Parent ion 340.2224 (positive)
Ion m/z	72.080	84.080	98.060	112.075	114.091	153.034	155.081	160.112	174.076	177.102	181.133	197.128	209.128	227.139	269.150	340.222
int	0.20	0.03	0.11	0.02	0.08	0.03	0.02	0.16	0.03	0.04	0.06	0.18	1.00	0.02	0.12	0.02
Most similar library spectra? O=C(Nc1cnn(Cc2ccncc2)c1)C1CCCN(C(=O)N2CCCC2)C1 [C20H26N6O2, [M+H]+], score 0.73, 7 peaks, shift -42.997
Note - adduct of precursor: [M+H]+
Which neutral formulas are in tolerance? C15H31F2N3OS (-1.4 ppm), C17H29N3O4 (-2.0 ppm), C10H29N9O2S (-4.0 ppm); 10 CHNOPSFCl formulas within 5 ppm
Based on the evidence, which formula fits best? C17H29N3O4
Precursor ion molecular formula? C17H30N3O4+
Annotate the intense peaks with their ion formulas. 269.150 C13H21N2O4+; 209.128 C11H17N2O2+; 197.128 C10H17N2O2+; 181.133 C10H17N2O+; 177.102 C10H13N2O+; 114.091 C6H12NO+; 98.060 C5H8NO+; 72.080 C4H10N+
Annotated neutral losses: C4H9N (pyrrolidine) to 269.150
List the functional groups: carboxylic acid; amide; urea; piperidine; pyrrolidine
Report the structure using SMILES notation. C(CC(=O)O)N(C(=O)C1CCCN(C(=O)N2CCCC2)C1)C(C)C
Instrument: Orbitrap ID-X
CE: NCE 30
